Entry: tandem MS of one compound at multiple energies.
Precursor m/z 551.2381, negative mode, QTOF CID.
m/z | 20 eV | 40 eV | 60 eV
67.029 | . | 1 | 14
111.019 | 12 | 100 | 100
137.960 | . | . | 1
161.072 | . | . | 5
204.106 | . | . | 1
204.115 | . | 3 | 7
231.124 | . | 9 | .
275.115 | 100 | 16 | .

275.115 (C13H15N4O3-) dominates at low energy and 111.019 (C4H3N2O2-) at high energy.
Q: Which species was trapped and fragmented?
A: [2M-H]-
Q: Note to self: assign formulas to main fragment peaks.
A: 275.115 C13H15N4O3-; 111.019 C4H3N2O2-; 67.029 C3H3N2-
Q: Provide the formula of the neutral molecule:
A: C13H16N4O3
Q: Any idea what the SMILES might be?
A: Cc1ccc(C(=O)NCCn2cnc(C(=O)O)c2)n1C
